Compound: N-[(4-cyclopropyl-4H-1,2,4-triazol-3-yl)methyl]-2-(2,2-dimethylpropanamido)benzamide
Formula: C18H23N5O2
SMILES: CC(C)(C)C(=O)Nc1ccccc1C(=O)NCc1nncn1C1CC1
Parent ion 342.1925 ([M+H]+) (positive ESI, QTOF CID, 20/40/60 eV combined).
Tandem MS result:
masses = np.array([92.0499, 110.0717, 120.0448, 122.0716, 139.0984, 204.1024, 258.1353, 342.1930])
heights = np.array([90, 154, 292, 93, 999, 501, 79, 252])
assignment = ["C6H6N+", "C5H8N3+", "C7H6NO+", "C6H8N3+", "C6H11N4+", "C12H14NO2+", "C13H16N5O+", "C18H24N5O2+"]
CCS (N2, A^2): 181.1
